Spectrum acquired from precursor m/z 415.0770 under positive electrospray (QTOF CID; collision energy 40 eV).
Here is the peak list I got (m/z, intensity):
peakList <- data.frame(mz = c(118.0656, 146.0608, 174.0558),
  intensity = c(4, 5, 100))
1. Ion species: [M+H]+
2. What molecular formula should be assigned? C19H19BrN4O2
3. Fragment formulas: 174.0558 C10H8NO2+; 146.0608 C9H8NO+; 118.0656 C8H8N+
4. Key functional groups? amide, lactam, benzene ring, pyridine, piperazine, aryl bromide
5. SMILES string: Brc1ccc(N2CCN(C(=O)c3ccc4c(c3)CCC(=O)N4)CC2)nc1
